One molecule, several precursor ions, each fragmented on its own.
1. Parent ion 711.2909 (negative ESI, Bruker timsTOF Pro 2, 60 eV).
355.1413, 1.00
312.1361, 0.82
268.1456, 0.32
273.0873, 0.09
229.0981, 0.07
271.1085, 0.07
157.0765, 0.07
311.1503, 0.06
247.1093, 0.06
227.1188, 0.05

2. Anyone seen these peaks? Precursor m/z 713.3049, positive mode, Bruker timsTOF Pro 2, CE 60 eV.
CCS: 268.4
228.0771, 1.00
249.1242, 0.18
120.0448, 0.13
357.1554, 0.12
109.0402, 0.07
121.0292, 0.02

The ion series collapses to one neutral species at 356.1491 from 711.2909 as [2M-H]-, 356.1488 from 713.3049 as [2M+H]+.
Which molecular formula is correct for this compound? C18H20N4O4. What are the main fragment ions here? from the [2M-H]- precursor, 355.1413 C18H19N4O4-, 273.0873 C14H13N2O4-, 247.1093 C13H15N2O3-, 229.0981 C13H13N2O2-, 157.0765 C10H9N2-. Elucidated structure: Cc1cc(C(=O)Nc2ccc(C(=O)N3CCC(C(=O)O)CC3)cc2)n[nH]1.
